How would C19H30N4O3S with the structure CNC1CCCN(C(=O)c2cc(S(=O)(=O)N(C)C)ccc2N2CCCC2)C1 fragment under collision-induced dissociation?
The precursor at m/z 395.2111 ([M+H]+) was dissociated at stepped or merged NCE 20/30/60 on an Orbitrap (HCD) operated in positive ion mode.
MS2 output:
strong (>30%): 154.065 [C11H8N+] 155.073 281.095 [C13H17N2O3S+]
medium (5-30%): 172.076 [C11H10NO+] 173.084 [C11H11NO+] 238.053 [C11H12NO3S+] 395.210 [C19H31N4O3S+]
weak (<5%): 84.080 [C5H10N+] 141.102 [C7H13N2O+] 156.081 [C11H10N+] 190.086 332.142 [C17H22N3O2S+]
